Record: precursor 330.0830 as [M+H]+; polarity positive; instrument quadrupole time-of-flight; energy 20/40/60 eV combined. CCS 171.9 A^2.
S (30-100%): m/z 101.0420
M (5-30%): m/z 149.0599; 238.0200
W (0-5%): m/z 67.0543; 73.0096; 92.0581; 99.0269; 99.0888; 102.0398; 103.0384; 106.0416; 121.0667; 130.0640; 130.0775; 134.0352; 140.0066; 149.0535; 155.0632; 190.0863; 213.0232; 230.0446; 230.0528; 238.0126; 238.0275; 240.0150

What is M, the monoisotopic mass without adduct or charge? 329.0756. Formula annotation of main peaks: 149.0599 C9H9O2+, 101.0420 C5H9S+, 67.0543 C5H7+. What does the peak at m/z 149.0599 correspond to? C9H9O2+. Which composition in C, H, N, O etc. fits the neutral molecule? C14H19NO4S2. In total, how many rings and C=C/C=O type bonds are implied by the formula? 6. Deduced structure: COC(=O)c1cccc(S(=O)(=O)NC2CCSCC2)c1C.
